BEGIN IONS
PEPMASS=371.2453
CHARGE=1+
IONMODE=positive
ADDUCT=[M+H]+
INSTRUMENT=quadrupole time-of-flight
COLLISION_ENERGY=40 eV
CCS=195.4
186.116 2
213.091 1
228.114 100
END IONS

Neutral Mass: 370.2369
Candidate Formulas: C20H35ClN2O2 (-1.8 ppm), C21H30N4O2 (+3.1 ppm), C13H34N6O4S (+4.9 ppm), C17H36ClFN2O3 (-4.9 ppm), C18H31F5N2 (-7.3 ppm); 35 CHNOPSFCl formulas within 10 ppm
Formula: C21H30N4O2
Smiles: O1CCN(C(=O)NCc2cc(N(C)C)nc3ccccc23)C(CC(C)C)C1
Name: N-{[2-(dimethylamino)quinolin-4-yl]methyl}-3-(2-methylpropyl)morpholine-4-carboxamide
